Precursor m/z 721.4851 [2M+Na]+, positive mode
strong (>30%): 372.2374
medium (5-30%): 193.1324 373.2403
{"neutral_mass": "349.2478", "formula": "C18H31N5O2", "fragments": "372.2374 C18H31N5NaO2+", "smiles": "CC(C)CCn1ccc(NC(=O)N2CCC(CC(=O)N(C)C)CC2)n1", "instrument": "Bruker timsTOF Pro 2", "collision_energy": "stepped 20/40/60 eV", "ccs": "267.2"}
